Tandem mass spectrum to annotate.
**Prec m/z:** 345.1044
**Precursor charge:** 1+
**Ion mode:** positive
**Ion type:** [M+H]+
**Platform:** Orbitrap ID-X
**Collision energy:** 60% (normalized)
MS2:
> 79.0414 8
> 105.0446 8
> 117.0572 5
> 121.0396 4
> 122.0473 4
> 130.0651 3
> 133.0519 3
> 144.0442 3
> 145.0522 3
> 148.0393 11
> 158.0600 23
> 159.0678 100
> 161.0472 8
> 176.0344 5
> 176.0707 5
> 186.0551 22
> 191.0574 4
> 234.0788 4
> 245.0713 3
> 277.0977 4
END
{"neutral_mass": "344.0972", "precursor_ion": "C18H15F2N2O3+", "fragments": "186.0551 C11H8NO2+; 159.0678 C10H9NO+; 158.0600 C10H8NO+", "formula": "C18H14F2N2O3", "rdbe": "12", "groups": "amide, methoxy, benzene ring, pyridine", "smiles": "COc1ccc2nccc(C(=O)Nc3cccc(OC(F)F)c3)c2c1"}
